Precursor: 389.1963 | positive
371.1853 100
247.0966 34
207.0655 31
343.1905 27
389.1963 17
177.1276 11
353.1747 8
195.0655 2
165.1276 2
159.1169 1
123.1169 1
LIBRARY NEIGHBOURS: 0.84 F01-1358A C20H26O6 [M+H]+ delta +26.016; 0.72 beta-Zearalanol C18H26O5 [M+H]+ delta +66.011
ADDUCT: [M+H]+
FORMULA: C22H28O6
FRAGMENTS: 371.1853 C22H27O5+; 353.1747 C22H25O4+; 343.1905 C21H27O4+; 247.0966 C14H15O4+; 207.0655 C11H11O4+; 177.1276 C12H17O+
CLASS: Terpene lactones
NAME: Mycophenolic acid IV
SMILES: COc1c(C)c2c(c(O)c1CC=C(C)CCC=C(C)CCC(=O)O)C(=O)OC2
INSTRUMENT: Orbitrap ID-X
COLLISION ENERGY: NCE 15%
